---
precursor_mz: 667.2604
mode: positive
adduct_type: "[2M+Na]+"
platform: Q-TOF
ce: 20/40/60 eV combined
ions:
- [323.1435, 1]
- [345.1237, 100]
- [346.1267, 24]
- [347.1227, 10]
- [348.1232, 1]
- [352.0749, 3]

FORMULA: C16H22N2O3S
